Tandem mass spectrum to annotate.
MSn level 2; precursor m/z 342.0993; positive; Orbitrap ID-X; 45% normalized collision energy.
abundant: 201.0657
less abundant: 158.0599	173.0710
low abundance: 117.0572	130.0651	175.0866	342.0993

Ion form [M+H]+; neutral M computed as 342.0993 - 1.0073 = 341.0920.
Mass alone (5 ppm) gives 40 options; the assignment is C18H16ClN3O2, error -3.2 ppm, RDBE 12.
Interpreting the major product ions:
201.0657 C11H9N2O2+, loss of C7H8ClN
175.0866 C10H11N2O+, loss of C8H6ClNO
173.0710 C10H9N2O+, loss of C8H8ClNO
158.0599 C10H8NO+, loss of C8H9ClN2O
Result: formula C18H16ClN3O2, SMILES O=C(NCc1ccc(Cl)cc1)NCc1ccc(-c2ccoc2)nc1
